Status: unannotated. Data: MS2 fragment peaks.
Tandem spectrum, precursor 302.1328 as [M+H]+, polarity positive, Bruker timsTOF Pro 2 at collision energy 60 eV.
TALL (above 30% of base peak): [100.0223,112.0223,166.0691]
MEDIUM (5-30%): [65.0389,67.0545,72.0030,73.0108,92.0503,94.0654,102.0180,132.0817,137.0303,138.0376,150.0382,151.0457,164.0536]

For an [M+H]+ ion, the uncharged species has mass 302.1328 - 1.0073 = 301.1255 Da.
Mass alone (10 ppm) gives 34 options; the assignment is C16H19N3OS, error +2.1 ppm, RDBE 9.
Interpretation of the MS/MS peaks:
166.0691 C9H12NS+, loss of C7H8N2O
164.0536 C9H10NS+, loss of C7H10N2O
150.0382 C8H8NS+, loss of C8H12N2O
138.0376 C7H8NS+, loss of C9H12N2O
137.0303 C7H7NS+, loss of C9H13N2O
112.0223 C5H6NS+, loss of C11H14N2O
100.0223 C4H6NS+, loss of C12H14N2O
Candidate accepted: Cc1cncc(C(=O)NC2(c3nc(C)cs3)CCCC2)c1, C16H19N3OS.
